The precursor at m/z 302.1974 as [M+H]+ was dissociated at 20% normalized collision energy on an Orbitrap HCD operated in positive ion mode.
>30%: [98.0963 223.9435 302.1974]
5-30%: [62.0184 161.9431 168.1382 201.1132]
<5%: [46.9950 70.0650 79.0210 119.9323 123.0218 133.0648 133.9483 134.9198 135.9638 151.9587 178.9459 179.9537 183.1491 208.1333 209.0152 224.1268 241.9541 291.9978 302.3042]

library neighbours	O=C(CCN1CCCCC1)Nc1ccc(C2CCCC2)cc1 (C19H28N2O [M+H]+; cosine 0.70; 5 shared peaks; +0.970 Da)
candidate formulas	C16H23N5O (-0.5 ppm), C16H31NS2 (+1.1 ppm), C11H23F4N5 (+3.9 ppm); 6 CHNOPSFCl formulas within 5 ppm
formula	C16H23N5O
precursor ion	C16H24N5O+
rdbe	8
smiles	c1cc2c(NC3CCN(CC4CCOC4)CC3)ncnn2c1
